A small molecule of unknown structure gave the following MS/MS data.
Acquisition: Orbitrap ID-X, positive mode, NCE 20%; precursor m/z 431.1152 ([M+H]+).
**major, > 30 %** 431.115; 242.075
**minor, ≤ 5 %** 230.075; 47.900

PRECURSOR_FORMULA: C21H18F3N4OS+
What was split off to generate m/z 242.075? C8H6F3NO
What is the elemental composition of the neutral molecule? C21H17F3N4OS
RDB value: 14
What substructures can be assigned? amide; benzene ring; imidazole; trifluoromethyl
SMILES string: CCc1nn2c(CNC(=O)c3ccc(C(F)(F)F)cc3)c(-c3ccccc3)nc2s1
Identified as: N-({2-ETHYL-6-PHENYLIMIDAZO[2,1-B][1,3,4]THIADIAZOL-5-YL}METHYL)-4-(TRIFLUOROMETHYL)BENZAMIDE
